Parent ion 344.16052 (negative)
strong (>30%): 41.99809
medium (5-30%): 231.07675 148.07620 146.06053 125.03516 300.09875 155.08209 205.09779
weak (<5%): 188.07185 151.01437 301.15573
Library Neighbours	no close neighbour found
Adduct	[M-H]-
Candidate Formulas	C9H22F3N9S (+2.0 ppm), C17H26F2NO2P (+2.5 ppm), C11H28FN5O2S2 (+2.8 ppm), C18H23N3O4 (-3.1 ppm), C10H25ClFN7O3 (-3.9 ppm); 21 CHNOPSFCl formulas within 5 ppm
Formula	C18H23N3O4
Fragments	300.09875 C15H14N3O4-, 231.07675 C12H11N2O3-, 205.09779 C11H13N2O2-, 155.08209 C7H11N2O2-, 148.07620 C9H10NO-, 146.06053 C9H8NO-, 125.03516 C5H5N2O2-, 41.99809 CNO-
Diagnostic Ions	41.99809 = cyanate
Rdbe	9
Smiles	CCC1(CC)NC(=O)N(CC(=O)N2CCc3ccc(O)cc3C2)C1=O
Instrument	Orbitrap ID-X
Collision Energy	NCE 45
